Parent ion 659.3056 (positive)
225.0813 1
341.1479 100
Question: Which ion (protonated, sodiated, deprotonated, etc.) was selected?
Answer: [2M+Na]+
Question: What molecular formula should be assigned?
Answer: C17H22N2O4
Question: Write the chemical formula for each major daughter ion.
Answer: 341.1479 C17H22N2NaO4+
Question: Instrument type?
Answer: Bruker timsTOF Pro 2
Question: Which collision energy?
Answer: stepped 20/40/60 eV
Question: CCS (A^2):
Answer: 248.0
